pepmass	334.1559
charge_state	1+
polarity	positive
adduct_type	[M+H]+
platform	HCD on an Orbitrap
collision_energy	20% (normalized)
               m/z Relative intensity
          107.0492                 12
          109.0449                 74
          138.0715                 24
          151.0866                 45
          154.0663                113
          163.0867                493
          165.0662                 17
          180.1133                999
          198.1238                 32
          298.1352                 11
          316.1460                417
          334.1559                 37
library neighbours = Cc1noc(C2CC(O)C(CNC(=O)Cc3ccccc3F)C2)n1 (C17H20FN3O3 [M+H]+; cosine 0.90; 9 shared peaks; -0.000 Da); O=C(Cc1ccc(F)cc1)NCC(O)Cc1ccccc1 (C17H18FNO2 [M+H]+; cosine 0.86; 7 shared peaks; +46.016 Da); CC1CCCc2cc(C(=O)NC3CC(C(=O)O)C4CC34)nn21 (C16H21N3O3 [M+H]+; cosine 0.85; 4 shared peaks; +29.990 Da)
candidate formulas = C17H20FN3O3 (-0.7 ppm), C9H22ClF2N7O2 (-1.6 ppm), C19H24ClNO2 (-2.8 ppm), C10H17F2N9O2 (+3.9 ppm), C12H24ClN7S (-4.9 ppm); 24 CHNOPSFCl formulas within 5 ppm
formula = C17H20FN3O3
neutral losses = H2O (water) to 316.1460
diagnostic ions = 109.0449 = fluorobenzyl
smiles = Cc1noc(C2CC(O)C(CNC(=O)Cc3ccc(F)cc3)C2)n1
